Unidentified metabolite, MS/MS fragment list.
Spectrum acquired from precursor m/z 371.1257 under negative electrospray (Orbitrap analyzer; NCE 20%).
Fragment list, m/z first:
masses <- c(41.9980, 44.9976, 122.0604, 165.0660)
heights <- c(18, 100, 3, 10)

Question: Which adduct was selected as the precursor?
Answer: [M+HCOO]-
Question: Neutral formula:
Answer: C18H18N2O4
Question: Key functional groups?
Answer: methoxy; urea; benzene ring; furan
Question: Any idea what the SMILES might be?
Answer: COc1cccc(NC(=O)NCC(c2ccco2)c2ccco2)c1
Question: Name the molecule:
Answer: 1-(2,2-di(furan-2-yl)ethyl)-3-(3-methoxyphenyl)urea
